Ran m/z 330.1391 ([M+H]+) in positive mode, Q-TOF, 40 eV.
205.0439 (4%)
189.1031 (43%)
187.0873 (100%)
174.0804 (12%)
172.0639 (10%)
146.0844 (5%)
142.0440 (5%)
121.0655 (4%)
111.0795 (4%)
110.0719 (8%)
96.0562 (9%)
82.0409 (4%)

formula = C16H19N5OS
fragments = 189.1031 C11H13N2O+; 187.0873 C11H11N2O+; 142.0440 C5H8N3S+; 110.0719 C5H8N3+; 96.0562 C4H6N3+
smiles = CCn1ncnc1CSc1nccn1-c1ccc(OC)cc1C
